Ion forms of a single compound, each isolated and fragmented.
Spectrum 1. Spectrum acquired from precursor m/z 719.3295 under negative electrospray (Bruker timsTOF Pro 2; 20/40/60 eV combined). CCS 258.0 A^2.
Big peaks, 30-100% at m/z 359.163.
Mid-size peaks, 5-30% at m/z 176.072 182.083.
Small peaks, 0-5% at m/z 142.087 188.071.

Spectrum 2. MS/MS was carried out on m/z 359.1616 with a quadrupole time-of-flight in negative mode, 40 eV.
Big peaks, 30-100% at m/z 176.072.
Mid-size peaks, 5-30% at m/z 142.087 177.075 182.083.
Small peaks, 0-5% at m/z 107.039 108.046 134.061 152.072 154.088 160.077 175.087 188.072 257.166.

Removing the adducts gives 360.1684 from 719.3295 as [2M-H]-, 360.1689 from 359.1616 as [M-H]-.
Question: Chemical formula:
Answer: C19H24N2O5
Question: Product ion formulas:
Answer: from the [M-H]- precursor, 182.083 C9H12NO3-; 176.072 C10H10NO2-; 152.072 C8H10NO2-; 142.087 C7H12NO2-
Question: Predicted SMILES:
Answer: O=C(COc1ccc(N2CCCC2=O)cc1)NC1(C(=O)O)CCCCC1
